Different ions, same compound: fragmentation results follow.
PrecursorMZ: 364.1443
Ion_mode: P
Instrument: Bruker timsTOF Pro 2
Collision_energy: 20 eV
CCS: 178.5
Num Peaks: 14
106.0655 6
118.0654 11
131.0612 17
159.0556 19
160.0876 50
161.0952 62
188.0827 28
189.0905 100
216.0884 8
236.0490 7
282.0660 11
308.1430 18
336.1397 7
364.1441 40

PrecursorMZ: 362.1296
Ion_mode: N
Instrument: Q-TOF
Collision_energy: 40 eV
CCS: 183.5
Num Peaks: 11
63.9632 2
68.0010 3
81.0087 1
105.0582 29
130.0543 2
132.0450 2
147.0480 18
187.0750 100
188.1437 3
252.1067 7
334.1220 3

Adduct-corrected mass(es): 363.1370 from 364.1443 as [M+H]+; 363.1369 from 362.1296 as [M-H]-.
FORMULA	C16H21N5O3S
FRAGMENTS	from the [M+H]+ precursor, 282.0660 C10H12N5O3S+, 216.0884 C10H10N5O+, 118.0654 C8H8N+, 106.0655 C7H8N+
SMILES	O=C(Cn1cnnn1)Nc1cccc(CS(=O)(=O)C2CCCCC2)c1
